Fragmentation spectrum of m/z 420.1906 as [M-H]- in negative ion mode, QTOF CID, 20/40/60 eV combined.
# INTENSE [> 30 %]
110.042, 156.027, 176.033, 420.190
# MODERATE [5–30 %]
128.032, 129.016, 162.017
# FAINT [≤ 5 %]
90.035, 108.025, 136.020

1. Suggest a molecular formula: C22H26F3N3O2
2. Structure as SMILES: CC1CCCN(Cc2ccccc2CNC(=O)Cn2cc(C(F)(F)F)ccc2=O)C1
